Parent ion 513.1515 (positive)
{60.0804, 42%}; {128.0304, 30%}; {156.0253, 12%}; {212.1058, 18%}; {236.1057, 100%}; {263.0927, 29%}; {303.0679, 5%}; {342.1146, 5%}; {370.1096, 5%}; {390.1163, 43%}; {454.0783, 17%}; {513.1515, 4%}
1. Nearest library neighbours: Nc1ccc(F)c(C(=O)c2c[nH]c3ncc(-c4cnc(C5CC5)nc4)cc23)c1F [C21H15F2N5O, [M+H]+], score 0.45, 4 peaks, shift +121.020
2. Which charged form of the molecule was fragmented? [M+H]+
3. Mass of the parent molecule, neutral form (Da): 512.1442
4. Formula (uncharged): C24H22F2N6O3S
5. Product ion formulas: 454.0783 C21H14F2N5O3S+; 390.1163 C21H14F2N5O+; 263.0927 C15H11N4O+; 128.0304 C6H4F2N+; 60.0804 C3H10N+
6. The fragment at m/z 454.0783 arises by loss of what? C3H9N
7. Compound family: Organooxygen compounds / Carbonyl compounds
8. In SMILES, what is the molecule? CCN(C)S(=O)(=O)Nc1ccc(F)c(C(=O)c2c[nH]c3ncc(-c4cnc(C5CC5)nc4)cc23)c1F
9. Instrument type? Orbitrap ID-X
10. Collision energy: NCE 20/30/60 merged
